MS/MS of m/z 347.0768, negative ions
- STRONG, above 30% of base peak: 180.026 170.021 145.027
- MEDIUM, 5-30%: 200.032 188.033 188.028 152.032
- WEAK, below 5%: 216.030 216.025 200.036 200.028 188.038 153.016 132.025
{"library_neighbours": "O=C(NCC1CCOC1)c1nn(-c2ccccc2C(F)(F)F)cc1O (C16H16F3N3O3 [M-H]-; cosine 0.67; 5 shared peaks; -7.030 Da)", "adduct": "[M-H]-", "candidate_formulas": "C12H23Cl2FN2O2S (-0.2 ppm), C15H18F2O5S (-0.6 ppm), C10H17Cl2F3N6 (-0.9 ppm), C16H11F3N4O2 (+1.9 ppm), C15H17N4O2PS (+8.9 ppm); 112 CHNOPSFCl formulas within 10 ppm", "formula": "C16H11F3N4O2", "fragments": "188.033 C8H5F3NO-, 180.026 C9H4F2NO-, 170.021 C8H3F3N-, 153.016 C8H3F2O-, 145.027 C7H4F3-", "smiles": "O=C(NCc1nc(-c2ccccn2)no1)c1cccc(C(F)(F)F)c1", "instrument": "Bruker timsTOF Pro 2", "collision_energy": "40 eV", "ccs": "183.2"}
